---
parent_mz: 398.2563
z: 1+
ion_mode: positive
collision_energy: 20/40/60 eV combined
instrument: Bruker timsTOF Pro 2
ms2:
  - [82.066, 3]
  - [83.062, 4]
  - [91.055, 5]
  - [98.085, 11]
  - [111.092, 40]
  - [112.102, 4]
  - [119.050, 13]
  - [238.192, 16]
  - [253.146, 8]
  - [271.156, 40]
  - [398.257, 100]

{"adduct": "[M+H]+", "candidate_formulas": "C13H33FN9O2P (+2.9 ppm), C22H31N5O2 (+3.1 ppm), C19H37F2NO3S (+7.1 ppm); 38 CHNOPSFCl formulas within 10 ppm", "formula": "C22H31N5O2", "groups": "amide, tertiary amine, benzene ring, piperidine, piperazine", "smiles": "Cc1ccccc1-c1nc(CN2CCN(CC(=O)N3CCCCC3C)CC2)no1"}
